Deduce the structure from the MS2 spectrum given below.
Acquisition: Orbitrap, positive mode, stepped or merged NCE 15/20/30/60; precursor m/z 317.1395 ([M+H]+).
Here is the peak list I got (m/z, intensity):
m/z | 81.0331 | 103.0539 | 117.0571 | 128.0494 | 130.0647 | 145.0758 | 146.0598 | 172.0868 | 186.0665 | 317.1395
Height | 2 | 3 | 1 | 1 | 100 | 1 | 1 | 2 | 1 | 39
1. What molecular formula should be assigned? C19H16N4O
2. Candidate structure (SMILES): O=C(Cn1ccc2ccccc21)Nc1ccc(-c2ccn[nH]2)cc1
